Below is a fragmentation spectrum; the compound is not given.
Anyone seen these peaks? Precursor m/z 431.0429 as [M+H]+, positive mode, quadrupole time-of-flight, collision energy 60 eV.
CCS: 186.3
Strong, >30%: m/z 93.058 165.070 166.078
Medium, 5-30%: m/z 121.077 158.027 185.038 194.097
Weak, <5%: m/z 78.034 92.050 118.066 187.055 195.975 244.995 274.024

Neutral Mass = 430.0351
Fragments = 194.097 C14H12N+, 185.038 C7H9N2O2S+, 166.078 C13H10+, 165.070 C13H9+, 93.058 C6H7N+
Formula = C20H19BrN2O2S
Groups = sulfonamide, benzene ring, pyridine, aryl bromide
Smiles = c1(C(c2ccccc2Br)N(C)S(=O)(=O)c2ccc(C)nc2)ccccc1
